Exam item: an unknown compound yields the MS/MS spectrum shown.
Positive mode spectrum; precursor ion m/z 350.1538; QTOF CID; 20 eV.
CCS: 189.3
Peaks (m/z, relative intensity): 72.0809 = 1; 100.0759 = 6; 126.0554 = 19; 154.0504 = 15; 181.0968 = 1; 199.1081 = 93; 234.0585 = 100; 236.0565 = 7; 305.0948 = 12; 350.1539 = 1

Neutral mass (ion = [M+H]+): 350.1538 - 1.0073 = 349.1465 Da.
Elemental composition C17H23N3O3S (+1.5 ppm, RDBE 8), picked from 61 formulas within 10 ppm.
Annotated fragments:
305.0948 C15H17N2O3S+, loss of dimethylamine or ethylamine (C2H7N)
234.0585 C12H12NO2S+, loss of C5H12N2O
199.1081 C9H15N2O3+, loss of C8H9NS
154.0504 C7H8NO3+, loss of C10H16N2S
126.0554 C6H8NO2+, loss of C11H16N2OS
100.0759 C5H10NO+, loss of C12H14N2O2S
We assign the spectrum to 4-(3,4-dihydro-2H-1,4-benzothiazin-4-yl)-N-[1-(ethylcarbamoyl)ethyl]-4-oxobutanamide, formula C17H23N3O3S, SMILES CCNC(=O)C(C)NC(=O)CCC(=O)N1CCSc2ccccc21.
